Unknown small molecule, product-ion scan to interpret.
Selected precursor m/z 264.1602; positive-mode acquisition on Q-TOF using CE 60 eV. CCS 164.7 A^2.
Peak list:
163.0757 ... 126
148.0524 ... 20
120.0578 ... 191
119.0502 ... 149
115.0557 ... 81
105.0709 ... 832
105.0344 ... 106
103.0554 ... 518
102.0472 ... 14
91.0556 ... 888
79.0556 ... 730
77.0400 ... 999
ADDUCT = [M+H]+
FORMULA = C15H21NO3
SMILES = COc1c(C)cc(C(=O)N2CCCC2CO)cc1C
